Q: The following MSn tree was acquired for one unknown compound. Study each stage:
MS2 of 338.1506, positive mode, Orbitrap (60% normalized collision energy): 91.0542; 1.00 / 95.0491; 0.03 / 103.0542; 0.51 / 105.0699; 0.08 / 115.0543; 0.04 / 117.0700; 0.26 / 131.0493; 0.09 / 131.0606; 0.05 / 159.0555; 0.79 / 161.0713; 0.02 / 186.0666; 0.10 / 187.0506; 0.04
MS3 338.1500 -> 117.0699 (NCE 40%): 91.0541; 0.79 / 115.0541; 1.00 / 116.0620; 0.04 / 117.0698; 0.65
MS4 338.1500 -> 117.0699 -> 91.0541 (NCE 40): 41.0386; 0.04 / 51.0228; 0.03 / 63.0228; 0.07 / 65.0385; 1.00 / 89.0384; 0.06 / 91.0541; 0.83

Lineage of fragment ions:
C19H20N3O3+ -(C10H11N3O3)-> C9H9+ -(C2H2)-> C7H7+
ADDUCT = [M+H]+
FORMULA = C19H19N3O3
SMILES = [nH]1nc(CC(=O)NC(CO)Cc2ccccc2)c2ccccc2c1=O
